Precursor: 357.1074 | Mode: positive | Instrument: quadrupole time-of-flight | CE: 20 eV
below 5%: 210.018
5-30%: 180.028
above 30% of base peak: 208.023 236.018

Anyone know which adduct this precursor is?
[M+H]+
Which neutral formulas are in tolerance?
C14H20F3O5P (+0.2 ppm), C19H17FN2O2S (+1.8 ppm), C21H18ClFO2 (+6.1 ppm); 113 CHNOPSFCl formulas within 10 ppm
Give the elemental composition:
C19H17FN2O2S
Best-matching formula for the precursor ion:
C19H18FN2O2S+
Detected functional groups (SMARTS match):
amide; benzene ring; thiazole; aryl fluoride
Structural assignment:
CCc1ccc(NC(=O)Cn2c(-c3cccc(F)c3)csc2=O)cc1
Compound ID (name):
N-(4-ethylphenyl)-2-[4-(3-fluorophenyl)-2-oxo-2,3-dihydro-1,3-thiazol-3-yl]acetamide
